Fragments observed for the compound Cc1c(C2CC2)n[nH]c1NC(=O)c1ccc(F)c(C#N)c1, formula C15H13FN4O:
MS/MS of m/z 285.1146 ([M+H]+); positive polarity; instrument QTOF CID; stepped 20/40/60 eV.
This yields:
Ion m/z;int
285.1152;100
267.1048;75
237.0827;2
223.0667;2
174.0473;2
149.0513;3
147.0358;4
134.0407;8
133.0639;2
120.0249;40
119.0608;9
100.0184;21
99.0104;3
94.0653;3
93.0555;3
92.0502;6
91.0544;3
77.0387;5
CCS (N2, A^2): 171.7
